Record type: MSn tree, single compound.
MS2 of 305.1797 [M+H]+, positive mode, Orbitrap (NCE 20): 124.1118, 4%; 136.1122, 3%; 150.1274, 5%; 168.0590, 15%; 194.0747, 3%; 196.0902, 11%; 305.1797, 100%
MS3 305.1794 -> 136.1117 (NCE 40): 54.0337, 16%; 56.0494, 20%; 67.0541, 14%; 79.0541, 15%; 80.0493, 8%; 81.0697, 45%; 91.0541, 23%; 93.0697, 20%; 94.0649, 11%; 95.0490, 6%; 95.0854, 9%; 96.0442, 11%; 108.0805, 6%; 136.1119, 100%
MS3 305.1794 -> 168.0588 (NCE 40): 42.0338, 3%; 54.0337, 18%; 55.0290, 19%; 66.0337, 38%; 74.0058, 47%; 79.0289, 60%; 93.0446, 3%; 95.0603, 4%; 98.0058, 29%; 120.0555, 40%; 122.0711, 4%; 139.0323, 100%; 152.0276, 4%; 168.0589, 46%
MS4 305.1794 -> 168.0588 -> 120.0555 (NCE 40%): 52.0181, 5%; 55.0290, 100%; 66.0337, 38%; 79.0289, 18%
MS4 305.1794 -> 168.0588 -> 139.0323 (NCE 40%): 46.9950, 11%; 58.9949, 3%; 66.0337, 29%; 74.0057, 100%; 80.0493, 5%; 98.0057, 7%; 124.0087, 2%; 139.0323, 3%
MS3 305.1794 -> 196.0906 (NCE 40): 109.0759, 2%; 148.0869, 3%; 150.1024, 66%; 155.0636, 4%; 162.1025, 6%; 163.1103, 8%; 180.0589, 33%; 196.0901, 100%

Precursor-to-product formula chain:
C16H25N4S+ -(C7H11N3S)-> C9H14N+
C16H25N4S+ -(C9H15N)-> C7H10N3S+ -(CH4S)-> C6H6N3+
C16H25N4S+ -(C9H15N)-> C7H10N3S+ -(CH3N)-> C6H7N2S+
C16H25N4S+ -(C7H11N)-> C9H14N3S+
Formula	C16H24N4S
Smiles	C12CCCC1CN(C1CN(c3cc(C)nc(SC)n3)C1)C2
Name	4-methyl-2-(methylsulfanyl)-6-(3-{octahydrocyclopenta[c]pyrrol-2-yl}azetidin-1-yl)pyrimidine
